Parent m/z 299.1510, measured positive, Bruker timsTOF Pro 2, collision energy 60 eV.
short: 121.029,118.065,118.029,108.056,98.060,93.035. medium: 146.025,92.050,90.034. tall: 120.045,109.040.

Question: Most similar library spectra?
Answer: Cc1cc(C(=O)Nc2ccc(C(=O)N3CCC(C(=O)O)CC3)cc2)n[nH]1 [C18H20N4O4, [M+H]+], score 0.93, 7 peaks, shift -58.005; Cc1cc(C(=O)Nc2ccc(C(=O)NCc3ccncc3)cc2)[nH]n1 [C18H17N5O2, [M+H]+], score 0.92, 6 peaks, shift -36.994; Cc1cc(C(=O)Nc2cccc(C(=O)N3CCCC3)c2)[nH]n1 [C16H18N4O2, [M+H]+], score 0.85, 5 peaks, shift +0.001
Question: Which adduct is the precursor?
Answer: [M+H]+
Question: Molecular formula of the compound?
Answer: C16H18N4O2
Question: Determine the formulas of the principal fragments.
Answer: 120.045 C7H6NO+; 109.040 C5H5N2O+; 92.050 C6H6N+
Question: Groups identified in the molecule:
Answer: amide, benzene ring, pyrrolidine, pyrazole
Question: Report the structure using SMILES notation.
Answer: Cc1cc(C(=O)Nc2ccc(C(=O)N3CCCC3)cc2)[nH]n1
Question: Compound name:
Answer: 3-methyl-N-[4-(pyrrolidine-1-carbonyl)phenyl]-1H-pyrazole-5-carboxamide
